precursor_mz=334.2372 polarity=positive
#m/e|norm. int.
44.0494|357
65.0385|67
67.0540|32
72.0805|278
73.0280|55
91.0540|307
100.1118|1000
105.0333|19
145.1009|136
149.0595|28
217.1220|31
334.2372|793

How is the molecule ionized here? [M+H]+
Calculate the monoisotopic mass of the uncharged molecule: 333.2304
Candidate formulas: C20H31NO3 (-1.4 ppm), C14H32N5O2P (+1.7 ppm), C17H32FNO4 (-4.8 ppm); 7 CHNOPSFCl formulas within 5 ppm
Molecular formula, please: C20H31NO3
What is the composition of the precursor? C20H32NO3+
For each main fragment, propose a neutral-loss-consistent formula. 145.1009 C11H13+; 100.1118 C6H14N+; 91.0540 C7H7+; 72.0805 C4H10N+; 44.0494 C2H6N+
Which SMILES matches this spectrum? CCN(CC)CCOCCOC(=O)C1(c2ccccc2)CCCC1
Exam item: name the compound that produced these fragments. carbetapentane
Instrument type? Orbitrap ID-X, MSn scans merged into one pseudo-MS2
Collision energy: stepped or merged NCE 20/40/45/60
